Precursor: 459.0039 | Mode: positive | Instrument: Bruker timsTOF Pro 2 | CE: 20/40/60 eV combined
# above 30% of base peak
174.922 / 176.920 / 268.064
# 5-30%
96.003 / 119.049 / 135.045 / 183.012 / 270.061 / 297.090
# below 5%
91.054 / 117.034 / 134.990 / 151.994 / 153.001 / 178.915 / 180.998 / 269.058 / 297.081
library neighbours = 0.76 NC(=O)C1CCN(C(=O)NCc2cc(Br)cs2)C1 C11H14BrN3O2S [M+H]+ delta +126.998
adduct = [M+H]+
formula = C17H19BrN2O4S2
smiles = Cc1ccc(C(=O)NCc2ccc(Br)s2)cc1S(=O)(=O)N1CCOCC1
